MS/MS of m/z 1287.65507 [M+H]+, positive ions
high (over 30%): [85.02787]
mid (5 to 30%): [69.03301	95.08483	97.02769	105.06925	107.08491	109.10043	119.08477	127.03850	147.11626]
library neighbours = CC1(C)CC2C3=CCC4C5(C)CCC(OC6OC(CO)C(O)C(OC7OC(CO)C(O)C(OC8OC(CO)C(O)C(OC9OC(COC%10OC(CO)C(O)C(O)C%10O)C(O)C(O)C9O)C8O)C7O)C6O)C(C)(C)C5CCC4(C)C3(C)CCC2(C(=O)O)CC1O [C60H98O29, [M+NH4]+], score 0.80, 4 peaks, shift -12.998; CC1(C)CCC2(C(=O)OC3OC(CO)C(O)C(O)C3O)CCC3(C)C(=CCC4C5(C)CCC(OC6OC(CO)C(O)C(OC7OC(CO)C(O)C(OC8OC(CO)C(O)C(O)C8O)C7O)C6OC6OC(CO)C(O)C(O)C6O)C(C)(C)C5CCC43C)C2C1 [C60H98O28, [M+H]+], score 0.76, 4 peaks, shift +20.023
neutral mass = 1286.6507
formula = C60H102O29
name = Isomogroside V
smiles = CC(CCC(OC1OC(COC2OC(CO)C(O)C(O)C2O)C(O)C(O)C1OC1OC(CO)C(O)C(O)C1O)C(C)(C)O)C1CCC2(C)C3CC=C4C(CCC(OC5OC(CO)C(OC6OC(CO)C(O)C(O)C6O)C(O)C5O)C4(C)C)C3(C)C(O)CC12C
instrument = Orbitrap ID-X
collision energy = NCE 60
